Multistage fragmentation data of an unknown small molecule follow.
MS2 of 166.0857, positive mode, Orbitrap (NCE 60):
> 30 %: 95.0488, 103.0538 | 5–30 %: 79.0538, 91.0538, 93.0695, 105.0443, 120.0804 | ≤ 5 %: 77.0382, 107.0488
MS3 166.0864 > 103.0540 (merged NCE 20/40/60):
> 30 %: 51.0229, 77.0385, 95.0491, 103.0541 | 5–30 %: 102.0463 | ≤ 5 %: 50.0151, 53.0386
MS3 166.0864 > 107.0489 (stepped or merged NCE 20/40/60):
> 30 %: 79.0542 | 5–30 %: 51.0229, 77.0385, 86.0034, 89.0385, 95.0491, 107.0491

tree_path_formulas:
C9H12NO2+ -(CH5NO2)-> C8H7+
C9H12NO2+ -(C2H5NO)-> C7H7O+
adduct: [M+H]+
formula: C9H11NO2
class: Organic acids and derivatives > Carboxylic acids and derivatives > Amino acids, peptides, and analogues
name: L-phenylalanine
smiles: C(N)(Cc1ccccc1)C(=O)O
